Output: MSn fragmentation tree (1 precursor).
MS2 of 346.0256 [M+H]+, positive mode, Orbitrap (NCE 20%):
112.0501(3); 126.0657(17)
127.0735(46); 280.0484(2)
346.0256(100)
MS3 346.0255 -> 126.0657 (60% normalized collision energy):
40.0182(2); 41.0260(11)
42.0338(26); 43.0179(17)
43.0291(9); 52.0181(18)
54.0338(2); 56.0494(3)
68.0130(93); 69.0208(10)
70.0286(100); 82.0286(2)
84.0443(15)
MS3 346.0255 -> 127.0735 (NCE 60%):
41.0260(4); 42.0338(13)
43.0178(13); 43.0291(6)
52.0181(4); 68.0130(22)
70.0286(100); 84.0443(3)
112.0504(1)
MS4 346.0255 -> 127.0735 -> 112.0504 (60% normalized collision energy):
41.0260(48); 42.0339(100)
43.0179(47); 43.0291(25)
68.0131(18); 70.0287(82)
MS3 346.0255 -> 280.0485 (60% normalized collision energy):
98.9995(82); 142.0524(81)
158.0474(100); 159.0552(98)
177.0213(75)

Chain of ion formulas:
C12H13ClN3O5S+ -(C7H5ClO4S)-> C5H8N3O+
C12H13ClN3O5S+ -(C7H4ClO4S)-> C5H9N3O+ -(CH3)-> C4H6N3O+
formula: C12H12ClN3O5S
smiles: COc1cc(NS(=O)(=O)c2ccc(C(=O)O)c(Cl)c2)nn1C
name: 2-chloro-4-[(5-methoxy-1-methyl-1H-pyrazol-3-yl)sulfamoyl]benzoic acid
